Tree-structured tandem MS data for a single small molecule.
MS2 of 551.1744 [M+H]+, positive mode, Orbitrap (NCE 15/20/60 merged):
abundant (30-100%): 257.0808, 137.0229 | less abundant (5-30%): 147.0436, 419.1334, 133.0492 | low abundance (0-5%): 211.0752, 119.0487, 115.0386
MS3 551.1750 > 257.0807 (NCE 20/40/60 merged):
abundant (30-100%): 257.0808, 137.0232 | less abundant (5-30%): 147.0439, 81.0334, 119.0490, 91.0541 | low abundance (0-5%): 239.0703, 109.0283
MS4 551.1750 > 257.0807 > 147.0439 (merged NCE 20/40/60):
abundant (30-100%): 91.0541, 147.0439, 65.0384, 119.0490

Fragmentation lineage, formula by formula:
C26H31O13+ -(C11H18O9)-> C15H13O4+ -(C6H6O2)-> C9H7O2+
1. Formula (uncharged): C26H30O13
2. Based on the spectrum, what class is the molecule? Phenylpropanoids and polyketides / Flavonoids
3. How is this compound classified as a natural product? Shikimates and Phenylpropanoids; Flavonoids; Chalcones
4. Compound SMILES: O=C(C=Cc1ccc(OC2OC(CO)C(O)C(O)C2OC2OCC(O)(CO)C2O)cc1)c1ccc(O)cc1O
5. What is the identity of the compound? Isoliquiritin apioside
